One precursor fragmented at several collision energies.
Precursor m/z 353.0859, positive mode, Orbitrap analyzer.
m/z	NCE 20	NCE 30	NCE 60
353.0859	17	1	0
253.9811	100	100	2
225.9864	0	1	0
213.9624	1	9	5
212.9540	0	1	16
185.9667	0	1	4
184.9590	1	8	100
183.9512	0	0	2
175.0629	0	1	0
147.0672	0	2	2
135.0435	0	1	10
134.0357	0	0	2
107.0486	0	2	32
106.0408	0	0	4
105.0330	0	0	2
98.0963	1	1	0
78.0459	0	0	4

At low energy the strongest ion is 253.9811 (C10H9BrNO2+), but at high energy 184.9590 (C7H6BrO+) outgrows it.
- Which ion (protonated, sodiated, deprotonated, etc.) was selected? [M+H]+
- Can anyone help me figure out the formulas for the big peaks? 253.9811 C10H9BrNO2+; 212.9540 C8H6BrO2+; 184.9590 C7H6BrO+; 107.0486 C7H7O+
- Formula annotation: C16H21BrN2O2
- What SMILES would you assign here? COc1cc(CNC2CCCCC2)cc(Br)c1OCC#N
